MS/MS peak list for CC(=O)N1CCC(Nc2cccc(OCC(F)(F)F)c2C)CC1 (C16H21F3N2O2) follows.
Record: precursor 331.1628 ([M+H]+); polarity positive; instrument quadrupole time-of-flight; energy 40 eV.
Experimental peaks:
72.0450|2 = C3H6NO+,
82.0657|2 = C5H8N+,
84.0815|100 = C5H10N+,
123.0687|2,
126.0920|30 = C7H12NO+,
206.0795|13 = C9H11F3NO+,
218.0797|5 = C10H11F3NO+
